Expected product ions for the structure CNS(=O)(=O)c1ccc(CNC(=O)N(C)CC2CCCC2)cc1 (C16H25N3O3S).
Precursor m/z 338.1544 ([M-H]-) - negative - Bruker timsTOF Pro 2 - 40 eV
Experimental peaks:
m=225.034 i=100
m=170.028 i=28
m=154.009 i=11
m=338.155 i=9
m=93.997 i=8
m=182.027 i=3
